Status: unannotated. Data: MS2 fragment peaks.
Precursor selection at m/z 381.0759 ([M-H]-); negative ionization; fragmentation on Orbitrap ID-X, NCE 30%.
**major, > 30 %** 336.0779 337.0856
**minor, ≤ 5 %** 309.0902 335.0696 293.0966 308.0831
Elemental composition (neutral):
C24H14O5
Which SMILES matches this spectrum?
c1c(O)ccc2c1Oc1cc(O)ccc1C21OC(=O)c2cccc3cccc1c23
Putative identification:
Resorcinolnaphthalein
